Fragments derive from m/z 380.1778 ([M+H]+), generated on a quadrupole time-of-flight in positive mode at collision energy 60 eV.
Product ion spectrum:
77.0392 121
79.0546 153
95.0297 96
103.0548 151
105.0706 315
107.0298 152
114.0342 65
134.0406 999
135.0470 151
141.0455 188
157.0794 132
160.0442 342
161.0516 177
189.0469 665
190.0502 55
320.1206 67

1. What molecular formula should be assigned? C22H22FN3O2
2. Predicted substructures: amide, benzene ring, aryl fluoride
3. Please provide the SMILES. CCc1ccc(N(C(=O)c2nn(-c3ccc(F)cc3)ccc2=O)C(C)C)cc1
